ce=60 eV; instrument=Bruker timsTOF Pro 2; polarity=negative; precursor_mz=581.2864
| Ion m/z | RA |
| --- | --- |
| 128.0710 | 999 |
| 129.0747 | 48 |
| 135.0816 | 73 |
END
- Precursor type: [2M-H]-
- Best-fit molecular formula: C16H21NO4
- Major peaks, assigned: 135.0816 C9H11O-, 128.0710 C6H10NO2-
- Enter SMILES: COCc1cccc(CC(=O)N2CCCC2CC(=O)O)c1
